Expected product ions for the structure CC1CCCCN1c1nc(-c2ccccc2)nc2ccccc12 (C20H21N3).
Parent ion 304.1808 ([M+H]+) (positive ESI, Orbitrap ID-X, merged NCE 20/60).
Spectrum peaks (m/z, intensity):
304.181 100 C20H22N3+
222.103 26 C14H12N3+
205.076 16 C14H9N2+
234.103 16 C15H12N3+
248.118 6 C16H14N3+
55.054 5 C4H7+
206.084 4 C14H10N2+
207.092 3 C14H11N2+
235.111 3 C15H13N3+
